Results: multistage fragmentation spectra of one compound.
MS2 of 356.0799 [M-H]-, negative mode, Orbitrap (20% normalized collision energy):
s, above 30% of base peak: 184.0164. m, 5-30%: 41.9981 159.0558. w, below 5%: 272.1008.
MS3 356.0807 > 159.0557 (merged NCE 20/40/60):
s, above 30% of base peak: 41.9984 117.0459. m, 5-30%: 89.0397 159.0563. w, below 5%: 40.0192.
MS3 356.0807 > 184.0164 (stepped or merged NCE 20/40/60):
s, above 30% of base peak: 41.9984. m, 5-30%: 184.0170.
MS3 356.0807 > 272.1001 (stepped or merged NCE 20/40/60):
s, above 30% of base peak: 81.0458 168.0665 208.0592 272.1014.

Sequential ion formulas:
C18H15ClN3O3- -(C9H8ClNO2)-> C9H7N2O-
C18H15ClN3O3- -(C10H8N2O)-> C8H7ClNO2-
Question: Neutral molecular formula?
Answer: C18H16ClN3O3
Question: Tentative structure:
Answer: COc1cc(Cl)cc(C(=O)NCCc2nnc(-c3ccccc3)o2)c1
